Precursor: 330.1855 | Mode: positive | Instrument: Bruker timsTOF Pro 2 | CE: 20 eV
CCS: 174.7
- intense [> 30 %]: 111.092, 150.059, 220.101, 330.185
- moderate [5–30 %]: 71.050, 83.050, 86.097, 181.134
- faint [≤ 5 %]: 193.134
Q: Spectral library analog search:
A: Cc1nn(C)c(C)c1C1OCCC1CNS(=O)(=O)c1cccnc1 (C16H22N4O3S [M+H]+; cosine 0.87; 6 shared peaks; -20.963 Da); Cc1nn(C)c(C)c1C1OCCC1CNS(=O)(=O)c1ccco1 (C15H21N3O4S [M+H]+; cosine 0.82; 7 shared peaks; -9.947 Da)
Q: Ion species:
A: [M+H]+
Q: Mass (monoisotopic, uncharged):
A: 329.1773
Q: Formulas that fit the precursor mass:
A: C15H27N3O3S (+2.8 ppm), C10H28ClN7OS (+5.4 ppm), C15H27F4NS (-5.5 ppm); 31 CHNOPSFCl formulas within 10 ppm
Q: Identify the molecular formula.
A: C15H27N3O3S
Q: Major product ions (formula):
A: 220.101 C9H18NO3S+, 181.134 C10H17N2O+, 150.059 C5H12NO2S+, 111.092 C6H11N2+, 83.050 C5H7O+, 71.050 C4H7O+
Q: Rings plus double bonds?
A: 4
Q: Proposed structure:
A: Cc1nn(C)c(C)c1C1OCCC1CNS(=O)(=O)CC(C)C
